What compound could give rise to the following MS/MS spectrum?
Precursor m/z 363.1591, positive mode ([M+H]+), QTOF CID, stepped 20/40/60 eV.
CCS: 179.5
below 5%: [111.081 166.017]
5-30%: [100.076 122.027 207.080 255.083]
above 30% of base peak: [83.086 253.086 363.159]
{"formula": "C15H26N2O6S", "rdbe": "4", "groups": "carboxylic acid; amide; sulfonamide; morpholine", "name": "2-{N-[(4-cyclohexanecarbonylmorpholin-2-yl)methyl]methanesulfonamido}acetic acid", "smiles": "CS(=O)(=O)N(CC(=O)O)CC1CN(C(=O)C2CCCCC2)CCO1"}
